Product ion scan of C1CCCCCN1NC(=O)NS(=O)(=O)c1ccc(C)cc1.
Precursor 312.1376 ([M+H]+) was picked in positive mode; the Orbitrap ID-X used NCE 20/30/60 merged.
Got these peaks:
strong (>30%): 70.0649 [C4H8N+] 91.0540 [C7H7+] 97.0884 [C6H11N+] 115.1228 [C6H15N2+] 141.1022 [C7H13N2O+] 312.1380 [C14H22N3O3S+]
medium (5-30%): 68.0493 [C4H6N+] 98.0962 [C6H12N+] 99.1040 [C6H13N+] 109.0646 119.0602 155.0161 [C7H7O2S+]
